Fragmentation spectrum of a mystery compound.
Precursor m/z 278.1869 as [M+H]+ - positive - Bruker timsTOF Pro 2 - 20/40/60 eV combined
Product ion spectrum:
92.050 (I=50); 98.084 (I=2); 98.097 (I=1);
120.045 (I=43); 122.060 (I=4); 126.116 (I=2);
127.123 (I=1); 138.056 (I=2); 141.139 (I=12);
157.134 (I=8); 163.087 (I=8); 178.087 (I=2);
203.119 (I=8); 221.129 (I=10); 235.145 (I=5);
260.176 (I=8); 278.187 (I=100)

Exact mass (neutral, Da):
277.1790
Determine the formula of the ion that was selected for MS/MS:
C15H24N3O2+
Which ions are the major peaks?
221.129 C12H17N2O2+; 157.134 C8H17N2O+; 141.139 C8H17N2+; 120.045 C7H6NO+; 92.050 C6H6N+
Interpret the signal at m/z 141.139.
C8H17N2+
Which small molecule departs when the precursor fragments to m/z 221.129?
C3H7N
Based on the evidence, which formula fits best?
C15H23N3O2
What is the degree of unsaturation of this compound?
6
What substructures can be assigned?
amide; alcohol; tertiary amine; pyridine; piperazine
SMILES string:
Cc1cncc(C(=O)N2CCN(CC(C)O)CC2C)c1
